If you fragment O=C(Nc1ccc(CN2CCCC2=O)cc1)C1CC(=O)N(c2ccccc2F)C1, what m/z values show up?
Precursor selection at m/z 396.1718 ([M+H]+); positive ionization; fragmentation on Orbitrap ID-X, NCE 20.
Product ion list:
strong (>30%): 311.1197 [C18H16FN2O2+] 98.0600 [C5H8NO+]
medium (5-30%): 106.0652 [C7H8N+] 188.0709 [C11H10NO2+] 160.0759 [C10H10NO+]
weak (<5%): 396.1721 [C22H23FN3O3+]
